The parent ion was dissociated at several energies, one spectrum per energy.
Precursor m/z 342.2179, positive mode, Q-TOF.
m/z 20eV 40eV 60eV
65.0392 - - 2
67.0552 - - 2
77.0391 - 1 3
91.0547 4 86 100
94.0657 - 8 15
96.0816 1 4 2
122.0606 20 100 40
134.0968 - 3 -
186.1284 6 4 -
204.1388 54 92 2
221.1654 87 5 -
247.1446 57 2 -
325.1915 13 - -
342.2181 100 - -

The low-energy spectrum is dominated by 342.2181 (C20H28N3O2+), the high-energy spectrum by 91.0547 (C7H7+).
adduct: [M+H]+
formula: C20H27N3O2
smiles: c1cccc(CN2CCC(CO)C(NC(=O)c3[nH]c(C)cc3C)C2)c1
